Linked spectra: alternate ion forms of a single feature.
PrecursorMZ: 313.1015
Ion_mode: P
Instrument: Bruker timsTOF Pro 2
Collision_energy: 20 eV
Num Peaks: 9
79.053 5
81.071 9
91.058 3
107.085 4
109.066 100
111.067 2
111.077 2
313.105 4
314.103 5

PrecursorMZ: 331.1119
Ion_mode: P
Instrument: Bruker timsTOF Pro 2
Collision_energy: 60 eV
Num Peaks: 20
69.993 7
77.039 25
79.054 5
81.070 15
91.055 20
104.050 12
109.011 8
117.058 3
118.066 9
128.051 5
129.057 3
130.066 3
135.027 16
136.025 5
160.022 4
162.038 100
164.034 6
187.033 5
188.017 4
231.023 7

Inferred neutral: 330.1048 from 313.1015 as [M+H-H2O]+; 330.1046 from 331.1119 as [M+H]+
Which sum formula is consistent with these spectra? C17H18N2O3S
Major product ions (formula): from the [M+H]+ precursor, 162.038 C9H8NS+; 104.050 C7H6N+; 91.055 C7H7+; 81.070 C6H9+; 77.039 C6H5+
What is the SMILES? O=C(NC1CCCCC1C(=O)O)c1cc(-c2ccccc2)ns1
